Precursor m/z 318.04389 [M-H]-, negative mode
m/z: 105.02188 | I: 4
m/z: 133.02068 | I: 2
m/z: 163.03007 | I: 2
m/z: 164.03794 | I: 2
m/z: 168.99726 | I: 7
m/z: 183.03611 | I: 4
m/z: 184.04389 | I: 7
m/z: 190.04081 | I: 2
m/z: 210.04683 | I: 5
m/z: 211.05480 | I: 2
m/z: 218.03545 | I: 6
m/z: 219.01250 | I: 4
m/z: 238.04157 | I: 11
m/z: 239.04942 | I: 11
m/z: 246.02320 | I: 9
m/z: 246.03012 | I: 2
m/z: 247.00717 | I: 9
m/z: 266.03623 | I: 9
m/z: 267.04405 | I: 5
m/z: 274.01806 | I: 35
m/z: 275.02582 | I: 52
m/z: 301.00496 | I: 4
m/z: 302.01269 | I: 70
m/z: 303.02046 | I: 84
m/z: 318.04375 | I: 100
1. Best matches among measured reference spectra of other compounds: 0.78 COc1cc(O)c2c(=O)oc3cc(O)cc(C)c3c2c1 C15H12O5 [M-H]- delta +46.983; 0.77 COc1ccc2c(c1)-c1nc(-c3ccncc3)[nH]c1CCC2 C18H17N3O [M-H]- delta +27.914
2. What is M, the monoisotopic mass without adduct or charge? 319.0524
3. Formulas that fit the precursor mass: C9H12F3NO8 (-1.0 ppm), C10H20Cl2NO4P (+1.5 ppm), C15H11ClFN3O2 (-3.8 ppm), C9H19Cl2N3O3S (-3.9 ppm), C12H14FNO6S (-4.5 ppm); 33 CHNOPSFCl formulas within 5 ppm
4. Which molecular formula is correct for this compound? C15H11ClFN3O2
5. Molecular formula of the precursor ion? C15H10ClFN3O2-
6. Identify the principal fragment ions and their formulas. 303.02046 C14H7ClFN3O2-; 302.01269 C14H6ClFN3O2-; 274.01806 C13H6ClFN3O-; 266.03623 C14H5FN3O2-; 238.04157 C13H5FN3O-
7. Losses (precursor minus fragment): CH3 (a methyl radical) to 303.02046
8. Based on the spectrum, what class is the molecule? Benzodiazines
9. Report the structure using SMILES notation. COc1cc2ncnc(Nc3ccc(F)c(Cl)c3)c2cc1O
10. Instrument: Orbitrap ID-X, MSn scans merged into one pseudo-MS2
11. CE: stepped or merged NCE 20/30/40/60
